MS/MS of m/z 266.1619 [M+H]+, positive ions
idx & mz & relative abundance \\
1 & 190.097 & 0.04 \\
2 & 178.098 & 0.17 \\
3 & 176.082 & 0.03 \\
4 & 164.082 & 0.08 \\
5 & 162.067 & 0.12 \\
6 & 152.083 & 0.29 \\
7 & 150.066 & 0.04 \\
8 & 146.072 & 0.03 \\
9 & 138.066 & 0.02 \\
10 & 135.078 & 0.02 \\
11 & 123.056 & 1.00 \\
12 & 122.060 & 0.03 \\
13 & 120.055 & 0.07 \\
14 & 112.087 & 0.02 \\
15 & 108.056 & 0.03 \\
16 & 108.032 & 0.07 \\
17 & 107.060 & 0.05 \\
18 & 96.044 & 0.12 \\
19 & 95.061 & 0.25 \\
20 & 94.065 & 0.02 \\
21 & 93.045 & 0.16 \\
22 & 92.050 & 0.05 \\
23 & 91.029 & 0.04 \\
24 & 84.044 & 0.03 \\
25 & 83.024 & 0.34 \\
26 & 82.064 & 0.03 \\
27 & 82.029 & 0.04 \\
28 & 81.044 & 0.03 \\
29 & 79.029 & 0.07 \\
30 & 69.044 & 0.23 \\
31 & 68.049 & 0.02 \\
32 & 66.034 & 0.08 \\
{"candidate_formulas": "C9H20FN5O3 (-1.5 ppm), C12H19N5O2 (+2.8 ppm), C10H24N3O3P (-3.4 ppm), C9H23N5O2S (-9.9 ppm); 8 CHNOPSFCl formulas within 10 ppm", "formula": "C12H19N5O2", "smiles": "COc1cc(C)nc(N2CCC(NC(N)=O)CC2)n1", "instrument": "Bruker timsTOF Pro 2", "collision_energy": "60 eV", "ccs": "159.3"}
